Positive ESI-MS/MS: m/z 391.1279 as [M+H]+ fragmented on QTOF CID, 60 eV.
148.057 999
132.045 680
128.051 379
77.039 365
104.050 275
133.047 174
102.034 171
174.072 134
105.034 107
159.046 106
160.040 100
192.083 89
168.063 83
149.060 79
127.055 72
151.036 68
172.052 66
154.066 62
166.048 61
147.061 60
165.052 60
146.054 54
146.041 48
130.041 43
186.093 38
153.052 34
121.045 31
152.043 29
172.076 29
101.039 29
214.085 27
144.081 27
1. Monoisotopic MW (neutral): 390.1191
2. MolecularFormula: C20H17F3N2O3
3. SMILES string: O=C(Cc1noc2ccccc12)N1CCOC(c2ccccc2C(F)(F)F)C1
4. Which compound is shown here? 2-(1,2-benzoxazol-3-yl)-1-{2-[2-(trifluoromethyl)phenyl]morpholin-4-yl}ethan-1-one
